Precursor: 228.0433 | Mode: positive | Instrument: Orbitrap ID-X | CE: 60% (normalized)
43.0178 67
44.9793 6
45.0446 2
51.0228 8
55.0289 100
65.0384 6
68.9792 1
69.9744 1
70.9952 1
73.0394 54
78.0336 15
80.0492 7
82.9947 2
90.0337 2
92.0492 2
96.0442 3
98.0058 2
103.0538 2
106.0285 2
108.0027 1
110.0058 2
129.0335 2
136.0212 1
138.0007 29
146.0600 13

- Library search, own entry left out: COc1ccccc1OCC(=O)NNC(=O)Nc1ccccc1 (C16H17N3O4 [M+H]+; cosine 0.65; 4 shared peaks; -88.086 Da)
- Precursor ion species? [M+H]+
- Anyone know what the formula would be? C8H9N3O3S
- Precursor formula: C8H10N3O3S+
- Give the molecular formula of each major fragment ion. 138.0007 C6H4NOS+; 78.0336 C5H4N+; 73.0394 C2H5N2O+; 55.0289 C2H3N2+; 43.0178 C2H3O+
- Can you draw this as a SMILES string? C(Sc1ccccc1[N+](=O)[O-])C(=O)NN
